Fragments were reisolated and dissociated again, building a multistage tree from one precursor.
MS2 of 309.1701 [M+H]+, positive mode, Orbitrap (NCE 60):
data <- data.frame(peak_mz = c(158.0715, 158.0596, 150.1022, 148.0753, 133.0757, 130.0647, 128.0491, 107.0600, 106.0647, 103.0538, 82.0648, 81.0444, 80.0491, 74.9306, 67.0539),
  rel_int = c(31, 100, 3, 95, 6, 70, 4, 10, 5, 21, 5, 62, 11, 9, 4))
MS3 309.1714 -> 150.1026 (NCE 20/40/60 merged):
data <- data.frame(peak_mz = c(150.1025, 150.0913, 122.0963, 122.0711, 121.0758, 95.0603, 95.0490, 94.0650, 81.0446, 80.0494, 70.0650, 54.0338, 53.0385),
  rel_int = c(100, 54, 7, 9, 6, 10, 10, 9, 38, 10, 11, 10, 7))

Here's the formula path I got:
C18H21N4O+ -(C10H9NO)-> C8H12N3+
Q: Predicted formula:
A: C18H20N4O
Q: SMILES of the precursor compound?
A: Cn1ccc2c(C(=O)N3CCCC(c4cn[nH]c4)C3)cccc21
